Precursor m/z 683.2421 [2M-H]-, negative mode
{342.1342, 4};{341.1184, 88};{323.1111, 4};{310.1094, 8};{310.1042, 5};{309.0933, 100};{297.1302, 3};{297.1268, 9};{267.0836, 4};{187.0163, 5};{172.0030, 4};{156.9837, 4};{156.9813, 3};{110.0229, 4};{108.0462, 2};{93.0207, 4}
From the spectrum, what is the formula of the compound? C15H22N2O5S
Structure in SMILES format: COc1cncc(S(=O)(=O)N2CCCCC2CCCC(=O)O)c1
What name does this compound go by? 4-{1-[(5-methoxypyridin-3-yl)sulfonyl]piperidin-2-yl}butanoic acid
MS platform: Bruker timsTOF Pro 2
Energy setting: 60 eV
Collision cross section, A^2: 243.1
